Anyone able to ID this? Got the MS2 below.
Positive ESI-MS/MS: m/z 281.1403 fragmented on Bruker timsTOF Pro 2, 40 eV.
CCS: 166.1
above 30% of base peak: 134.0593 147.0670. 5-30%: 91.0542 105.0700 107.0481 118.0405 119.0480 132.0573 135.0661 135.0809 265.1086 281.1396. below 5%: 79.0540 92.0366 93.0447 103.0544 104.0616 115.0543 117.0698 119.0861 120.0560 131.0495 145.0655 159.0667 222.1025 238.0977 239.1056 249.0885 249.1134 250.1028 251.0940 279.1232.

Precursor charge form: [M+H]+
Determine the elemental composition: C16H16N4O
Detected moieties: methoxy, aniline nitrogen, benzene ring, pyrimidine
2D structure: COc1cccc2c1CCN(c1ncnc3[nH]ccc13)C2
